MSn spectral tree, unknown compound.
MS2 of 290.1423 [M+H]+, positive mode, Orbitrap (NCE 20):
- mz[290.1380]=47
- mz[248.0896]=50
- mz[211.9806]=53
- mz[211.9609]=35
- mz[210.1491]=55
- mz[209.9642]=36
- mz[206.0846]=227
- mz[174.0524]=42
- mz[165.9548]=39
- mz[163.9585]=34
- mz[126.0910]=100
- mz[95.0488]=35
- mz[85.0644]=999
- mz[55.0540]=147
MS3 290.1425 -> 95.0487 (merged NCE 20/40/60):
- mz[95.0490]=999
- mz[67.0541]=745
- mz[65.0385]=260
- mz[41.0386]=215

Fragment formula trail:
C13H24NO4S+ -(C7H17NO3S)-> C6H7O+
1. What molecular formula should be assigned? C13H23NO4S
2. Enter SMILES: COC1CC(N(C)C(=O)C2(S(C)(=O)=O)CCCC2)C1
